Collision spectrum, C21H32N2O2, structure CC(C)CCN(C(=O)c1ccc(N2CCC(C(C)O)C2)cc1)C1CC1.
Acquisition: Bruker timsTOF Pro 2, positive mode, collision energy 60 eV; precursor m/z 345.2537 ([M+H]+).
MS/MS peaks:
High at m/z 130.0661, 131.0730, 144.0810, 145.0884, 146.0961, 218.1178.
Mid at m/z 156.0809, 157.0881.
